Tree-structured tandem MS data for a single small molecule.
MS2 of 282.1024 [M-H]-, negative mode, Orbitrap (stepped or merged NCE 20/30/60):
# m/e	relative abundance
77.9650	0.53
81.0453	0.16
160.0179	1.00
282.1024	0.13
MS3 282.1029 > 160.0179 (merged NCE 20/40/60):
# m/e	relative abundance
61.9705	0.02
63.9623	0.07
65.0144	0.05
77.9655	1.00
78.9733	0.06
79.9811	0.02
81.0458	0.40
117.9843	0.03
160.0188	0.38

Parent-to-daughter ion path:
C11H16N5O2S- -(C7H10N2)-> C4H6N3O2S-
What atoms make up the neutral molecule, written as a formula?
C11H17N5O2S
Predicted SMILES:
Cc1c(C(C)NS(=O)(=O)c2cnn(C)c2)cnn1C
Annotated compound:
N-[1-(1,5-dimethyl-1H-pyrazol-4-yl)ethyl]-1-methyl-1H-pyrazole-4-sulfonamide
